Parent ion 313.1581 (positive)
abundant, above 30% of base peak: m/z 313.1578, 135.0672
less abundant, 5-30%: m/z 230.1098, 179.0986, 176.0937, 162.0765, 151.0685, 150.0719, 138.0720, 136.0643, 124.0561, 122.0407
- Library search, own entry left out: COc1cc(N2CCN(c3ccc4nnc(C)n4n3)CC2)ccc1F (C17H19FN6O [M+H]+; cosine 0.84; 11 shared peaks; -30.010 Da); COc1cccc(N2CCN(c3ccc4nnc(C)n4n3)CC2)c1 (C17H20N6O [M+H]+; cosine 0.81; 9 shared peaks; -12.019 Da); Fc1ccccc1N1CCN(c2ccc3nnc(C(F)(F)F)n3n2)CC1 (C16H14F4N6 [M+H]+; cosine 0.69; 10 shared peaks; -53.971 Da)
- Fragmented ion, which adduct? [M+H]+
- Neutral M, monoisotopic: 312.1499
- Molecular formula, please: C16H17FN6
- Hydrogen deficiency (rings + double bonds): 11
- Molecular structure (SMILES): Cc1nnc2ccc(N3CCN(c4ccccc4F)CC3)nn12
- Instrument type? Bruker timsTOF Pro 2
- Energy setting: 40 eV
- CCS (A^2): 176.5
